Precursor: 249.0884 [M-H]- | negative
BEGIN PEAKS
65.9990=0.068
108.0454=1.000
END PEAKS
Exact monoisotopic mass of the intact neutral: 250.0954
Molecular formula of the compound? C12H14N2O4
Can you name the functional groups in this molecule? carboxylic acid, amide
Candidate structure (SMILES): O=C(O)CC1(NC(=O)c2cc(C3CC3)on2)CC1
Identify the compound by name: 2-[1-(5-cyclopropyl-1,2-oxazole-3-amido)cyclopropyl]acetic acid
Instrument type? Bruker timsTOF Pro 2
Collision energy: 40 eV
CCS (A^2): 218.0
